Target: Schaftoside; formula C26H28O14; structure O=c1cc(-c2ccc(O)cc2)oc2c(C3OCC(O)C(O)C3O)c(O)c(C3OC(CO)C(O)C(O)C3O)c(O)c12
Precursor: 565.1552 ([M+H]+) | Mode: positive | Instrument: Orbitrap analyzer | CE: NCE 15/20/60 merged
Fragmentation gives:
121.028 841
207.030 204
294.054 335
295.061 999
307.061 680
308.069 188
309.077 241
321.077 508
325.072 634
333.077 223
335.092 185
337.072 391
349.069 182
351.088 226
397.093 176
445.115 234
469.116 176
481.114 180
499.124 195
547.147 236
